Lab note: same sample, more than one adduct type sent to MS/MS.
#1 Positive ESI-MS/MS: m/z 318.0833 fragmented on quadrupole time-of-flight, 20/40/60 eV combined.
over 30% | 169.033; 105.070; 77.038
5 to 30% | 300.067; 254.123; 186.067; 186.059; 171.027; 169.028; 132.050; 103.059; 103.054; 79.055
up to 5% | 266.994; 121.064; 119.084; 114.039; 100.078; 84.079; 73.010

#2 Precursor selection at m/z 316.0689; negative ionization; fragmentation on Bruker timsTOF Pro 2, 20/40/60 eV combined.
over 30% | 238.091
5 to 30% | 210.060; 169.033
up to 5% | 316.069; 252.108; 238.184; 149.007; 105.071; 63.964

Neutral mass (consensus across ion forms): 317.0760 from 318.0833 as [M+H]+; 317.0762 from 316.0689 as [M-H]-
Formula	C13H19NO4S2
Fragments	from the [M-H]- precursor, 238.091 C12H16NO2S-, 210.060 C10H12NO2S-, 169.033 C8H9O2S-, 63.964 O2S-
Smiles	CCc1ccccc1S(=O)(=O)NC1CS(=O)(=O)C1(C)C
